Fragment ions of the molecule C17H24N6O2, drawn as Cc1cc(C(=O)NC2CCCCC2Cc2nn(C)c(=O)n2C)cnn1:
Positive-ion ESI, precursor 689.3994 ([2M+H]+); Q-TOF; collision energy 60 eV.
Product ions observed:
m/z 126.0667=8 (C5H8N3O+), 138.0667=10 (C6H8N3O+), 208.1453=23 (C11H18N3O+), 223.1583=2, 327.1930=4 (C17H23N6O+), 345.2037=100 (C17H25N6O2+).
